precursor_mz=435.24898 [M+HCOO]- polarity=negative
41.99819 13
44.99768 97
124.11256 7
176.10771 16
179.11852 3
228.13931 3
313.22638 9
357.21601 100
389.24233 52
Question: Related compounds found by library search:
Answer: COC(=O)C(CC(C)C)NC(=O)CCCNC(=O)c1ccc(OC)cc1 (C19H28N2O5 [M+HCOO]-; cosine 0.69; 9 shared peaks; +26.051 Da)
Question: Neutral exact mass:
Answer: 390.2519
Question: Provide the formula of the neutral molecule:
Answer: C22H34N2O4
Question: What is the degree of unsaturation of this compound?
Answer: 7
Question: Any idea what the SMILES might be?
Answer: C(CNC(=O)c1ccc(C(C)(C)C)cc1)CC(=O)NC(CC(C)C)C(=O)OC
Question: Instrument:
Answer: Orbitrap ID-X
Question: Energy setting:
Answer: merged NCE 15/20/60
